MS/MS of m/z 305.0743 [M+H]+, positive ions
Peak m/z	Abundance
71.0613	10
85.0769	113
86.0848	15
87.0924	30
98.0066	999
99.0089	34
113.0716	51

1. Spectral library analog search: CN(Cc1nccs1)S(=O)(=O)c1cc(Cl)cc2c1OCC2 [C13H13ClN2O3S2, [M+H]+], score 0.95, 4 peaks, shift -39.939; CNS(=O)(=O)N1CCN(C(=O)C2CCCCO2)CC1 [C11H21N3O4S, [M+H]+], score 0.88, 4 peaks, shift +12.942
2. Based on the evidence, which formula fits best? C10H16N4O3S2
3. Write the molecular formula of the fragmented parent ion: C10H17N4O3S2+
4. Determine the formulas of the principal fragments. 113.0716 C5H9N2O+, 98.0066 C4H4NS+, 85.0769 C4H9N2+
5. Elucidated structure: CS(=O)(=O)N1CCN(C(=O)NCc2nccs2)CC1
6. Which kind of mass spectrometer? Bruker timsTOF Pro 2
7. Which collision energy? 60 eV
8. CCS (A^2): 156.4
